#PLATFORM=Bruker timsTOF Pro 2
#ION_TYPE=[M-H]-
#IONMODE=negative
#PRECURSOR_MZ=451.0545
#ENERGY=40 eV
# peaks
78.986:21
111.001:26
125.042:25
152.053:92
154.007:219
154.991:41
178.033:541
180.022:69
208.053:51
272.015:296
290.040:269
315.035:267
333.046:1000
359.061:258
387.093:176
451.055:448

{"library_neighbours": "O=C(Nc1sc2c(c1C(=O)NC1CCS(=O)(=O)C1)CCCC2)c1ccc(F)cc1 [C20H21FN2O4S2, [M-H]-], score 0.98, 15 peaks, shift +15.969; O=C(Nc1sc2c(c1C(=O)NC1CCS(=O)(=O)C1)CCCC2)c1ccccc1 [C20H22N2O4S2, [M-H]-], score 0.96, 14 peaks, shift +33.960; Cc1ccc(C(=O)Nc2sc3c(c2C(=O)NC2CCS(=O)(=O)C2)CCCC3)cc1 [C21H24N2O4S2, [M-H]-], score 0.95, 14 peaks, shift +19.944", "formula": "C20H21ClN2O4S2", "precursor_ion": "C20H20ClN2O4S2-", "smiles": "C1CCCc2c1sc(NC(=O)c1ccc(Cl)cc1)c2C(=O)NC1CCS(=O)(=O)C1"}
